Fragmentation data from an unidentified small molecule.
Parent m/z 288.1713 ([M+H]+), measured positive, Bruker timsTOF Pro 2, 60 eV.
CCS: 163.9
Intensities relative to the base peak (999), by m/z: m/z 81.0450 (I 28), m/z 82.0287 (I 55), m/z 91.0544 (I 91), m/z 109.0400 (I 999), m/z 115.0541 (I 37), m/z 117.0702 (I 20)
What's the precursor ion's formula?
C16H22N3O2+
Structurally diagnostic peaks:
91.0544 = benzyl/tropylium
What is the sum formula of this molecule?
C16H21N3O2
Q: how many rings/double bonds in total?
8
Which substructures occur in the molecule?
amide; methoxy; benzene ring; pyrazole
Molecular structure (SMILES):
COCC(Cc1ccccc1)N(C)C(=O)c1cnn(C)c1
